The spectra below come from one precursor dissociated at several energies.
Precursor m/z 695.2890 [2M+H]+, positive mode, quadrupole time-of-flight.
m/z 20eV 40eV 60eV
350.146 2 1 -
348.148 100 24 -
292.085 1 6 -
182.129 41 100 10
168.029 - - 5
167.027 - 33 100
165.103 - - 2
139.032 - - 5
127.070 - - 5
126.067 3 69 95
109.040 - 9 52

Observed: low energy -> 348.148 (C18H23ClN3O2+) base peak; high energy -> 167.027 (C9H8ClO+) base peak.
What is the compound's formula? C18H22ClN3O2. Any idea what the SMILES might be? Cc1cc(C(=O)NC2CCOc3c(Cl)cccc32)nn1C(C)(C)C.
